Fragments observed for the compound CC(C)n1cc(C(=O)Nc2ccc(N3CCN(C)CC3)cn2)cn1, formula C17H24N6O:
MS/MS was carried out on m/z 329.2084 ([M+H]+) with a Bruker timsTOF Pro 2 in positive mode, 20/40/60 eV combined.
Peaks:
329.2087 (100), 311.1975 (26), 287.1614 (2), 269.1507 (4), 219.1238 (5), 193.1447 (2), 176.1183 (10), 161.0953 (4), 148.0871 (13), 137.0712 (17), 135.0920 (4), 133.0736 (7), 119.0604 (3), 97.0761 (4), 95.0241 (57), 70.0651 (3)
